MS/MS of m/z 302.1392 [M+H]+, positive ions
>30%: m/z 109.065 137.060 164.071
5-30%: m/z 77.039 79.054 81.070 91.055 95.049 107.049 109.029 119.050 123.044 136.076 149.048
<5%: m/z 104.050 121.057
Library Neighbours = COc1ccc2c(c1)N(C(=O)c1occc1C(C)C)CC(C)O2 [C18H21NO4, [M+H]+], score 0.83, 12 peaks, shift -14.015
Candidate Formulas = C17H19NO4 (+1.7 ppm), C14H20FNO5 (-2.1 ppm), C12H25F2NOS2 (-8.8 ppm), C11H24ClNO6 (+9.0 ppm); 32 CHNOPSFCl formulas within 10 ppm
Formula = C17H19NO4
Diagnostic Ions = 77.039 = phenyl
Rdbe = 9
Smiles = COc1ccc2c(c1)N(C(=O)c1occc1C(C)C)CCO2
Instrument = Bruker timsTOF Pro 2
Collision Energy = 40 eV
Ccs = 170.8
